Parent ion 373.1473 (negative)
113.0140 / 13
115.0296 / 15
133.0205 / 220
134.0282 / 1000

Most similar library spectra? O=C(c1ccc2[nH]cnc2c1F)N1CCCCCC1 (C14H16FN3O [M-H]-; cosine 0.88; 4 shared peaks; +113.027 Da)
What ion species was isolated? [M-H]-
What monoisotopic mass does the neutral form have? 374.1543
Candidate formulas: C22H19FN4O (+0.8 ppm), C16H29F3O2S2 (-4.1 ppm), C23H28Cl2 (-6.0 ppm); 96 CHNOPSFCl formulas within 10 ppm
Give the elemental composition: C22H19FN4O
Note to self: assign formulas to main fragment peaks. 134.0282 C7H3FN2-, 133.0205 C7H2FN2-
Name: 6-fluoro-N-[(2-methylphenyl)methyl]-N-[(pyridin-3-yl)methyl]-1H-1,3-benzodiazole-4-carboxamide
Structure, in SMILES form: Cc1ccccc1CN(Cc1cccnc1)C(=O)c1cc(F)cc2[nH]cnc12
Instrument: Bruker timsTOF Pro 2
Energy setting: 60 eV
Collision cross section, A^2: 187.7
